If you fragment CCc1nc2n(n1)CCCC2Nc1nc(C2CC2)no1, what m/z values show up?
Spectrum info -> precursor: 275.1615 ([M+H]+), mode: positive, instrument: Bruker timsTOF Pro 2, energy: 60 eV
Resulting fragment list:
dominant (over 30%)	68.0499 [C4H6N+],150.1027 [C8H12N3+]
intermediate (5 to 30%)	78.0336,83.0606 [C4H7N2+],95.0606 [C5H7N2+],111.0793,135.0810
minor (up to 5%)	122.0730 [C6H8N3+],122.0972,134.0727 [C7H8N3+],148.0891
